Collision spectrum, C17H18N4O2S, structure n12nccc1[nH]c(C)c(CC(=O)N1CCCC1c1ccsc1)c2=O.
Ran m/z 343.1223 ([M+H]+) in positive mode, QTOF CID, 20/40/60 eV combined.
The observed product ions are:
# > 30 %
162.0671; 190.0620; 154.0690
# 5–30 %
137.0428; 343.1238; 134.0606
# ≤ 5 %
106.0661; 108.0562; 77.0398; 79.0553; 97.0115
Collision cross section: 176.2
